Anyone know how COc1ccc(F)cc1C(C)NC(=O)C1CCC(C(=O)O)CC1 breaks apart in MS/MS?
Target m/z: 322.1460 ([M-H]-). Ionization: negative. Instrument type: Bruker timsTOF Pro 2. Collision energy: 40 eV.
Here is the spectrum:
83.0509 21 C5H7O-
95.0305 999 C6H4F-
111.0260 25 C6H4FO-
123.0811 42 C8H11O-
125.0394 103
125.0969 77 C8H13O-
134.0609 26 C8H8NO-
137.0406 337 C8H6FO-
138.0348 110 C10H4N-
138.0390 22
152.0719 474 C8H10NO2-
152.1076 94 C9H14NO-
153.0562 49 C8H9O3-
184.0939 21
184.0965 34
257.0872 25 C15H12FNO2-
274.0884 39 C15H13FNO3-
304.1352 164 C17H19FNO3-
CCS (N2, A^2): 186.1
